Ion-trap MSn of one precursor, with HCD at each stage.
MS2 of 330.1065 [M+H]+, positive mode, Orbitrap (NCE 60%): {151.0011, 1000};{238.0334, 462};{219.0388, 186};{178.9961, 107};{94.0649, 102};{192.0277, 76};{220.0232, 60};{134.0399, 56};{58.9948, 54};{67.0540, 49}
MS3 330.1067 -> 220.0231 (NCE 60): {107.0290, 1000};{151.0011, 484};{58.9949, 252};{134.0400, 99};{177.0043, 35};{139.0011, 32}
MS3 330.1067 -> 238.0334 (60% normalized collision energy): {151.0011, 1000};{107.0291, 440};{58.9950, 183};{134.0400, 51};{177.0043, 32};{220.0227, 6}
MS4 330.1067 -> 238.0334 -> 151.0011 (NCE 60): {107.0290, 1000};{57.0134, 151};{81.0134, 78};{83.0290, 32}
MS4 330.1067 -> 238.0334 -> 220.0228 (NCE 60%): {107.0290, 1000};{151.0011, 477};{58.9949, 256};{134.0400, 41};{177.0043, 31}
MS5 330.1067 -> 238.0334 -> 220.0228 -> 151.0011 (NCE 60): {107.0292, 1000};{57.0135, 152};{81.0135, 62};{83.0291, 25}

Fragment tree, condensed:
C17H17FN3OS+ -(C6H10N2)-> C11H7FNOS+
Formula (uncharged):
C17H16FN3OS
What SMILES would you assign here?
Cc1nc(C(=O)NCCn2cccc2)c(-c2ccc(F)cc2)s1
